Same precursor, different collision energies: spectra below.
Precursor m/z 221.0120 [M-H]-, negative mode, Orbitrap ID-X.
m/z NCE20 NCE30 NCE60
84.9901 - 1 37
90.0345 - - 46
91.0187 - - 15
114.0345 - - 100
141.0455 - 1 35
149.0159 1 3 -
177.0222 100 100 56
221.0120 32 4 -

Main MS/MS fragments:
177.0222 C9H6ClN2-, 141.0455 C9H5N2-
Which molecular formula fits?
C10H7ClN2O2
Please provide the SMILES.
O=C(O)c1cn[nH]c1-c1cccc(Cl)c1
